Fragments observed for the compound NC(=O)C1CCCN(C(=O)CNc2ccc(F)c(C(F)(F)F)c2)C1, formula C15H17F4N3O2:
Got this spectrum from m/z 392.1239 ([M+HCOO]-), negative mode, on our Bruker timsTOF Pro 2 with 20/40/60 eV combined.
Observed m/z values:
strong (>30%): 235.0498 [C9H7F4N2O-] 346.1179 [C15H16F4N3O2-]
medium (5-30%): 217.0391 [C9H5F4N2-]
weak (<5%): 98.0610 [C5H8NO-] 392.1228
